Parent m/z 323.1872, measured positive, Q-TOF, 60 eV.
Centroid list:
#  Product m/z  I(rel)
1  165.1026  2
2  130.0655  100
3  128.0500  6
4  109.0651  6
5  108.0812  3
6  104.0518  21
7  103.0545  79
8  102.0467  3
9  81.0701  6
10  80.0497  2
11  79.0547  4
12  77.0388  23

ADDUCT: [M+H]+
FORMULA: C19H22N4O
SMILES: Cc1nnc(C23CCCC2CN(Cc2ccc(C#N)cc2C)C3)o1
